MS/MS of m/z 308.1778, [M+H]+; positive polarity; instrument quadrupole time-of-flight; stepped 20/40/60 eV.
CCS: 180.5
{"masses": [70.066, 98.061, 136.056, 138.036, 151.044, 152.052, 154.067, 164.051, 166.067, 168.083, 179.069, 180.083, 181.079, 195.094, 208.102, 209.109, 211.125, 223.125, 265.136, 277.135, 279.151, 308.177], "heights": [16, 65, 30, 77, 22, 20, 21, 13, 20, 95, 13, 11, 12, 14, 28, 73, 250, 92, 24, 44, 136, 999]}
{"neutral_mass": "307.1696", "precursor_ion": "C16H23FN3O2+", "formula": "C16H22FN3O2", "groups": "amide; methoxy; secondary amine; aniline nitrogen; benzene ring; piperazine; pyrrolidine", "smiles": "COc1cc(F)ccc1N1CCN(C(=O)C2CCNC2)CC1"}
